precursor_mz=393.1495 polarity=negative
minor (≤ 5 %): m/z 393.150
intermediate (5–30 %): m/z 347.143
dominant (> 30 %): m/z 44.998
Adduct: [M+HCOO]-
Neutral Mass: 348.1508
Formula: C18H24N2O3S
Groups: amide, thiophene
Smiles: Cc1noc(C)c1CCC(=O)NCC1(c2ccsc2)CCOCC1
Instrument: Orbitrap ID-X
Collision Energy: NCE 15%
